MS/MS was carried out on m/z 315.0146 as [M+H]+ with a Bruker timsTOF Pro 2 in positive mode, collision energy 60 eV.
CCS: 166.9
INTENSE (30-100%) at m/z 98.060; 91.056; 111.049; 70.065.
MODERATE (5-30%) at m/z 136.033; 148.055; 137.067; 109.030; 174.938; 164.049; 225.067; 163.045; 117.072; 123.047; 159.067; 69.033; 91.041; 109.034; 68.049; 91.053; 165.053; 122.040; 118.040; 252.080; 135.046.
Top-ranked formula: C12H12BrFN2O2
Report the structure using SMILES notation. CN1CC(C(=O)Nc2ccc(F)c(Br)c2)CC1=O
Substance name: N-(3-bromo-4-fluorophenyl)-1-methyl-5-oxopyrrolidine-3-carboxamide
